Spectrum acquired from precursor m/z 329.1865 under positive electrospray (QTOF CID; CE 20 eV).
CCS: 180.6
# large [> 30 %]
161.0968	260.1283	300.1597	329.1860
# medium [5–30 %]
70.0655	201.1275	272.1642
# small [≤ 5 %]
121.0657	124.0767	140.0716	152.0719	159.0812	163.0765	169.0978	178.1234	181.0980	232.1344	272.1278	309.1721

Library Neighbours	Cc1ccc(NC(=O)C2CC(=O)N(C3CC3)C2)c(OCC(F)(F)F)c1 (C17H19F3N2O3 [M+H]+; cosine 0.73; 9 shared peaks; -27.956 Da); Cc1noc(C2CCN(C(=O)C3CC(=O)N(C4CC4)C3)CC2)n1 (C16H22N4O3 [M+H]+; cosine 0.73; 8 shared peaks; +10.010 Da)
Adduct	[M+H]+
Formula	C19H24N2O3
Diagnostic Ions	70.0655 = pyrrolinium (proline/pyrrolidine immonium)
Smiles	C1(=O)CC(C(=O)N2CCCC2c2cccc(OC)c2)CN1C1CC1
